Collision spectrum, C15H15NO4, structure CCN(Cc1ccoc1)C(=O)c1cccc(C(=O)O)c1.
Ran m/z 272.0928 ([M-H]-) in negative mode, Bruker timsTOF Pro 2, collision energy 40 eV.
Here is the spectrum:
148.0777:100 77.0403:85 171.0457:52 143.0504:35 101.0393:14 120.0457:4 197.0482:3
